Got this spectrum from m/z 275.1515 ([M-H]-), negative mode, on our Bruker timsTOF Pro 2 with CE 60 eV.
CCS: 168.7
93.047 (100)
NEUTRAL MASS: 276.1586
FORMULA: C14H20N4O2
FRAGMENTS: 93.047 C5H5N2-
RDBE: 7
NAME: 1-[2-(2-oxoazepan-1-yl)ethyl]-3-(pyridin-3-yl)urea
SMILES: O=C(NCCN1CCCCCC1=O)Nc1cccnc1
